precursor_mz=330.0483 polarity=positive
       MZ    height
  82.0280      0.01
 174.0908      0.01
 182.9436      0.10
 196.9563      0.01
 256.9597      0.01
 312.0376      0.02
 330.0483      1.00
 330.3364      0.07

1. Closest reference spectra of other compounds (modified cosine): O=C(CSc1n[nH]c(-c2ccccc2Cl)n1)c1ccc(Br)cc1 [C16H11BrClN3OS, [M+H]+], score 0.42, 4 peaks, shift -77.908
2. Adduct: [M+H]+
3. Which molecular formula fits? C17H16BrNO
4. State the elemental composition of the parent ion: C17H17BrNO+
5. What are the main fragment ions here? 182.9436 C7H4BrO+
6. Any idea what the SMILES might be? O=C(Nc1cccc2c1CCCC2)c1ccc(Br)cc1
7. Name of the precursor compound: 4-bromo-N-(5,6,7,8-tetrahydronaphthalen-1-yl)benzamide
8. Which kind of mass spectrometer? Orbitrap ID-X
9. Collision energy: 20% (normalized)
